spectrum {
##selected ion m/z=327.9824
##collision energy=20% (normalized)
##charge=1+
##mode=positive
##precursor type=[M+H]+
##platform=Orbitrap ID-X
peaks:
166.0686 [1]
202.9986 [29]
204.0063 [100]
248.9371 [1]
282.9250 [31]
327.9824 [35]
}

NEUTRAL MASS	326.9751
PRECURSOR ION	C13H15BrNS2+
FRAGMENTS	282.9250 C11H8BrS2+; 204.0063 C11H8S2+; 202.9986 C11H7S2+
NEUTRAL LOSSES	C2H7N (dimethylamine or ethylamine) to 282.9250
FORMULA	C13H14BrNS2
RDBE	7
GROUPS	tertiary amine; benzene ring; thiophene; aryl bromide
SMILES	CN(C)Cc1ccccc1Sc1ccc(Br)s1
